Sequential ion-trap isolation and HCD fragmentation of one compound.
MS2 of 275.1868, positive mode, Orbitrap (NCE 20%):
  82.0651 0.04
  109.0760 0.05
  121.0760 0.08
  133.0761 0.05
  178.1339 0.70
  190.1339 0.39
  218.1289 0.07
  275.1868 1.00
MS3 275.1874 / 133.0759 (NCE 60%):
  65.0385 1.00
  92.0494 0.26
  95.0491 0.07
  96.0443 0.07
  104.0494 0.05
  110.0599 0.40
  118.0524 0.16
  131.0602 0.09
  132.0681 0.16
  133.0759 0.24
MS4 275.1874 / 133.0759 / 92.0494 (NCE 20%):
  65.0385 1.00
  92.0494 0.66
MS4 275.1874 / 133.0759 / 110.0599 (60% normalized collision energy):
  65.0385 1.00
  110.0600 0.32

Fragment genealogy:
C15H23N4O+, minus C7H14N2O gives C8H9N2+, minus C2H3N gives C6H6N+
adduct	[M+H]+
formula	C15H22N4O
smiles	CN1CCN(c2ncccc2CNC(=O)C2CC2)CC1
